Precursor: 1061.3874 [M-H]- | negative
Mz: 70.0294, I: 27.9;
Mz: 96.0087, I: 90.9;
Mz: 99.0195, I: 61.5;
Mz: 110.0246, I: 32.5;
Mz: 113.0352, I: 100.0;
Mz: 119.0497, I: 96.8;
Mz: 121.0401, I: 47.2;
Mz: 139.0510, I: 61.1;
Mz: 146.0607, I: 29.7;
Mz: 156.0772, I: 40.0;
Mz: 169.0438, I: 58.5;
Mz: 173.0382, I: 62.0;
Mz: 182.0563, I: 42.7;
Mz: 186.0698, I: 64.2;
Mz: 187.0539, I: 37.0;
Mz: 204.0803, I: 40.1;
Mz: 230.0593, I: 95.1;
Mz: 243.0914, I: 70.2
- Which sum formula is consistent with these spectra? C49H62N10O13S2
- Unsaturation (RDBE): 24
- Which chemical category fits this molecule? Organic acids and derivatives > Carboxylic acids and derivatives > Amino acids, peptides, and analogues
- Structure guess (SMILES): CSCCC(NC(=O)C(Cc1ccc(O)cc1)NC(=O)C(N)CC(=O)O)C(=O)NCC(=O)NC(Cc1c[nH]c2ccccc12)C(=O)NC(CCSC)C(=O)NC(CC(=O)O)C(=O)NC(Cc1ccccc1)C(N)=O
- Instrument: Orbitrap ID-X
- Which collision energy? NCE 60%
